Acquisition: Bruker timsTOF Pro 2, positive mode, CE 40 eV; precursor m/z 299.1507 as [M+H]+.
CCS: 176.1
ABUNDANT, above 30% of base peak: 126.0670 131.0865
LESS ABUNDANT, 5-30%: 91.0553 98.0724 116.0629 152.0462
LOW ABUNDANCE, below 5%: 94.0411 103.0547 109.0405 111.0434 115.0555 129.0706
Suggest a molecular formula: C16H18N4O2
Canonical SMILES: Cn1ccnc(NC(=O)NCc2ccc(C3CC3)cc2)c1=O
Q: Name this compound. 1-[(4-cyclopropylphenyl)methyl]-3-(4-methyl-3-oxo-3,4-dihydropyrazin-2-yl)urea
